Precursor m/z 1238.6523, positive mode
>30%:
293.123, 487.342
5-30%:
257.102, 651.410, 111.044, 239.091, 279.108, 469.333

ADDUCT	[M+NH4]+
FORMULA	C59H96O26
PRECURSOR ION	C59H100NO26+
CLASS	Prenol lipids / Terpene glycosides
NP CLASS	Terpenoids / Triterpenoids / Oleanane triterpenoids
SMILES	CC1OC(OC2C(O)COC(OC3C(C)OC(OC4C(OC(=O)C56CCC(C)(C)CC5C5=CCC7C8(C)CC(O)C(OC9OC(C)C(O)C(O)C9O)C(C)(CO)C8CCC7(C)C5(C)CC6O)OC(C)C(O)C4O)C(O)C3O)C2O)C(O)C(O)C1O
INSTRUMENT	Orbitrap ID-X
COLLISION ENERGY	15% (normalized)
